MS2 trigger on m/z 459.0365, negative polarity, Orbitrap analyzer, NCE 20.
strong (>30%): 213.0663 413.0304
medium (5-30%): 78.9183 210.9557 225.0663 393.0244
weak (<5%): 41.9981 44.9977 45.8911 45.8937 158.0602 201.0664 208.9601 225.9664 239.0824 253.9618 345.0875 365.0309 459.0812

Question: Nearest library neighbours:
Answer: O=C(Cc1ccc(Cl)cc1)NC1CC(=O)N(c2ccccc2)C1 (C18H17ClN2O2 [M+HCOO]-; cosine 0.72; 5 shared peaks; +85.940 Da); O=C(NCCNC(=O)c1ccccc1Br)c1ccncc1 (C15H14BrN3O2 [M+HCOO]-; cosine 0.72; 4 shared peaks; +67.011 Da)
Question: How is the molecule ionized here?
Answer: [M+HCOO]-
Question: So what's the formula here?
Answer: C20H16BrFN2O2
Question: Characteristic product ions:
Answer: 78.9183 = bromide
Question: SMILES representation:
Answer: Cn1cc(C(=O)NC2CC2c2ccc(Br)c(F)c2)c2ccccc2c1=O
Question: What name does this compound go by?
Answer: N-[(1R,2S)-2-(4-bromo-3-fluorophenyl)cyclopropyl]-2-methyl-1-oxo-1,2-dihydroisoquinoline-4-carboxamide
